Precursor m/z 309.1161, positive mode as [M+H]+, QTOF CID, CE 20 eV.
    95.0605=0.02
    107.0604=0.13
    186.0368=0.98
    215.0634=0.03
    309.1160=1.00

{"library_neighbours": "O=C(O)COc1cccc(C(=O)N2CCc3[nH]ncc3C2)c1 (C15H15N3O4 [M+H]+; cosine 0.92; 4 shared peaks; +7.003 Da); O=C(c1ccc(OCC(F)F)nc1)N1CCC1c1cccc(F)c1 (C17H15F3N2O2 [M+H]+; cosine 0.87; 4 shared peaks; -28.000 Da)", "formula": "C14H14F2N4O2", "precursor_ion": "C14H15F2N4O2+", "fragments": "186.0368 C8H6F2NO2+, 107.0604 C6H7N2+", "groups": "amide, pyridine, pyrazole", "smiles": "O=C(c1cccnc1OCC(F)F)N1CCc2[nH]ncc2C1"}
